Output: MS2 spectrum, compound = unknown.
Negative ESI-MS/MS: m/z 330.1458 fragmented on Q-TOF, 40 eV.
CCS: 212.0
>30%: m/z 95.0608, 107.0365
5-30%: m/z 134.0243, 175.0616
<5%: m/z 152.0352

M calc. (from [M-H]-): 330.1458 + 1.0073 = 331.1531 Da
45 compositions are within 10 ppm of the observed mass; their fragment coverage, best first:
C17H21N3O4 -0.4 ppm, 100%
C10H21N9O2S -2.5 ppm, 100%
C13H17N9O2 +7.7 ppm, 100%
Tie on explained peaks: C17H21N3O4 vs C13H17N9O2. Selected C17H21N3O4 at -0.4 ppm, RDBE 9.
Taking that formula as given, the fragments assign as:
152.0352 C7H6NO3-, loss of C10H14N2O
134.0243 C7H4NO2-, loss of C10H16N2O2
95.0608 C5H7N2-, loss of C12H13NO4
Suggested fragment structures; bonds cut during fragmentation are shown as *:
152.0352 *Nc1ccc(C(=O)O)cc1O*
134.0243 *Nc1ccc(C(=O)O)cc1*
95.0608 *n1nc(C)cc1C
Identified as 4-[3-(3,5-dimethyl-1H-pyrazol-1-yl)butanamido]-3-methoxybenzoic acid (C17H21N3O4); SMILES: COc1cc(C(=O)O)ccc1NC(=O)CC(C)n1nc(C)cc1C
